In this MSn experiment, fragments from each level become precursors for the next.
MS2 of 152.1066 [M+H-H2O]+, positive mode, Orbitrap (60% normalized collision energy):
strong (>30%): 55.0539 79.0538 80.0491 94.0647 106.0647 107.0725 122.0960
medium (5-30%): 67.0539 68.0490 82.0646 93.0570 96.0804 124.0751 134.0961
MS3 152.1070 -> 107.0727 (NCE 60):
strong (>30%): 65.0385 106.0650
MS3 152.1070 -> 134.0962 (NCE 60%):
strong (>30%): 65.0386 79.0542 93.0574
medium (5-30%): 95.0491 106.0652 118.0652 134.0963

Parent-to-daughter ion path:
C9H14NO+ -(C2H5O)-> C7H9N+
C9H14NO+ -(H2O)-> C9H12N+
Formula	C9H15NO2
Smiles	N12CCCCC1CC(C(=O)O)C2
